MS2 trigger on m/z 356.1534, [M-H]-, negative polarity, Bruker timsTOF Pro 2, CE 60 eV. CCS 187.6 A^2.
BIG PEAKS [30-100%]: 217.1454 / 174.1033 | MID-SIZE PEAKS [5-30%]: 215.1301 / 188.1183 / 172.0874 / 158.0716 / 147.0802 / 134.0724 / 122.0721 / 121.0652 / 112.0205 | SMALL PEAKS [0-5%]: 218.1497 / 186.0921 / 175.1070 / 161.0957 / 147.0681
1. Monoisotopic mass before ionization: 357.1601
2. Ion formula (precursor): C18H19FN5O2-
3. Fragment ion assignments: 217.1454 C12H17N4-, 174.1033 C10H12N3-, 172.0874 C10H10N3-
4. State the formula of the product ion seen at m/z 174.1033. C10H12N3-
5. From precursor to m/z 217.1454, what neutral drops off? C6H2FNO2
6. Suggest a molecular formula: C18H20FN5O2
7. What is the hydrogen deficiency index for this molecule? 11
8. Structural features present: amide; phenol; pyridine; pyrrolidine; aryl fluoride
9. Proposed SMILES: N1(C(=O)c2cc(F)cnc2O)CC(c2nc(C3CC3)n[nH]2)C(C2CC2)C1
